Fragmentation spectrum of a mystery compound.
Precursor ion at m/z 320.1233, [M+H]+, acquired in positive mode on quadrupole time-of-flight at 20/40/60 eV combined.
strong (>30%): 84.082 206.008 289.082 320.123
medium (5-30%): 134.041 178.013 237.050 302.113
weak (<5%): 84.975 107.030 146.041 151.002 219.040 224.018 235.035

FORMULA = C16H18FN3OS
SMILES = CNC1CCCN(C(=O)c2csc(-c3ccccc3F)n2)C1
